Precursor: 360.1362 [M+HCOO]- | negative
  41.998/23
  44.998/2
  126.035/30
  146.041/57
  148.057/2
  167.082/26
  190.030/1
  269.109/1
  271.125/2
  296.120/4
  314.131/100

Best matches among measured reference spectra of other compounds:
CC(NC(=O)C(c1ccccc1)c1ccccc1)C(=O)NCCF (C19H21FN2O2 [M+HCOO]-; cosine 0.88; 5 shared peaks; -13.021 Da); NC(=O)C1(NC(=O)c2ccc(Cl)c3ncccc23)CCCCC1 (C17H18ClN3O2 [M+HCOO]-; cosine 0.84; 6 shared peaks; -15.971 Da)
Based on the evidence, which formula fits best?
C17H18FN3O2
Label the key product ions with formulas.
314.131 C17H17FN3O2-, 296.120 C17H15FN3O-, 167.082 C8H11N2O2-, 146.041 C9H5FN-, 126.035 C9H4N-, 41.998 CNO-
Diagnostic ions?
41.998 = cyanate
Functional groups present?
amide; benzene ring; pyridine; aryl fluoride
Propose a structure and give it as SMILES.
NC(=O)C1(NC(=O)c2cnc3ccc(F)cc3c2)CCCCC1
MS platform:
Orbitrap ID-X, MSn scans merged into one pseudo-MS2
Which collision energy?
stepped or merged NCE 15/20/40/60
